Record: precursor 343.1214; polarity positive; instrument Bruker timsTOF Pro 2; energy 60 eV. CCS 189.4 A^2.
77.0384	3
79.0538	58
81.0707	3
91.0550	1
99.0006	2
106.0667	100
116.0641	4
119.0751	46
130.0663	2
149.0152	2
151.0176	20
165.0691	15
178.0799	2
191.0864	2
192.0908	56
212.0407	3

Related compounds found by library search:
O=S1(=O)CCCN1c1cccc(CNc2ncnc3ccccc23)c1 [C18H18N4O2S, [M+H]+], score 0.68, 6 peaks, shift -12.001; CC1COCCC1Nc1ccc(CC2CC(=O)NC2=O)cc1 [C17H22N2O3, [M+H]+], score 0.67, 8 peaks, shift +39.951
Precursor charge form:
[M+H-CH3OH]+
Formula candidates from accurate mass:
C20H23ClN2O3 (+1.7 ppm), C10H24ClFN8O2S (-3.2 ppm), C14H30O7S2 (-7.9 ppm), C10H18F4N8O3 (-9.3 ppm); 106 CHNOPSFCl formulas within 10 ppm
Which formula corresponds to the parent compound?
C20H23ClN2O3
Q: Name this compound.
N-({[2-(4-chlorophenyl)-2-methoxyethyl]carbamoyl}(phenyl)methyl)propanamide
Top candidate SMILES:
CCC(=O)NC(C(=O)NCC(OC)c1ccc(Cl)cc1)c1ccccc1
